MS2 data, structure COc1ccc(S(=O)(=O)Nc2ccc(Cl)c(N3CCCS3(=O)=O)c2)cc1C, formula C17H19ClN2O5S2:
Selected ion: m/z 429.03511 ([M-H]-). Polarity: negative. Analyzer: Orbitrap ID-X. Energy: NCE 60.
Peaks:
          n          mz  norm. int.       label
===============================================
          1    65.01389          10
          2    89.01372           3
          3   145.05257          13
          4   169.05231           4
          5   195.06802           4
          6   222.07890         100
          7   257.04773          12
          8   258.05554          13
          9   322.01740           9
         10   337.04102          23 C15H14ClN2O3S-
